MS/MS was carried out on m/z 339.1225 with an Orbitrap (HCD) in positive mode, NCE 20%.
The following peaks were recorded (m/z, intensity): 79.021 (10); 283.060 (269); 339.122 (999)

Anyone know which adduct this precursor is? [M+H]+. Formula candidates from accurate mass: C10H16F2N6O5 (+0.6 ppm), C20H18O5 (-0.6 ppm), C13H18N6O3S (-2.6 ppm), C21H22S2 (-3.2 ppm), C15H18F4O4 (+3.3 ppm); 41 CHNOPSFCl formulas within 5 ppm. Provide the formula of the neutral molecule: C20H18O5. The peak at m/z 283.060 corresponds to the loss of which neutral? C4H8. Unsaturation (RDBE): 12. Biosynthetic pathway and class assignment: Shikimates and Phenylpropanoids / Isoflavonoids / Isoflavones. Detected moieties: phenol; benzene ring. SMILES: CC1(C)CCc2c(cc3occ(-c4ccc(O)cc4)c(=O)c3c2O)O1. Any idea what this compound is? Dihydroalpinumisoflavone. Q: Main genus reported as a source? Erythrina.
